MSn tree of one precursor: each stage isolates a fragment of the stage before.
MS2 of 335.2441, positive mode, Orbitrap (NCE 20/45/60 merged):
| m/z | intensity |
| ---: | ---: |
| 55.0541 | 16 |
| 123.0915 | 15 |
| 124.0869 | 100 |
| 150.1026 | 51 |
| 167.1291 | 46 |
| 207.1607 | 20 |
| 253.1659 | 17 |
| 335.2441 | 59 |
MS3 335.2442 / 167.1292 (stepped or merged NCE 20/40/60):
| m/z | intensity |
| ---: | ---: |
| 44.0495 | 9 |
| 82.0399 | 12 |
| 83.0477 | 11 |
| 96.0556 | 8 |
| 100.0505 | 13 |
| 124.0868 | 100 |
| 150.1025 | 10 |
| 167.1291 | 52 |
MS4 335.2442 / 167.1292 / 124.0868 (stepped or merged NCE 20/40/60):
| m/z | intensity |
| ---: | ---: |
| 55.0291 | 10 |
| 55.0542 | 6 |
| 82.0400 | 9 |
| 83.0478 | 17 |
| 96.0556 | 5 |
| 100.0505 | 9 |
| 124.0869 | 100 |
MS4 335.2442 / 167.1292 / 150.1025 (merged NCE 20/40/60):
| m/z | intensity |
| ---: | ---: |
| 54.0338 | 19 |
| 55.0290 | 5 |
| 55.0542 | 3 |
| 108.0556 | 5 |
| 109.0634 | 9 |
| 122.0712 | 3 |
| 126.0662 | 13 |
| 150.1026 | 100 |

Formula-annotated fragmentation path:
C18H31N4O2+, minus C10H16O2 gives C8H15N4+, minus C2H5N gives C6H10N3+
C18H31N4O2+, minus C10H16O2 gives C8H15N4+, minus H3N gives C8H12N3+
ADDUCT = [M+H]+
FORMULA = C18H30N4O2
SMILES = CCC(OC1CCCCC1)C(=O)NC(C)c1nnc2n1CCCC2
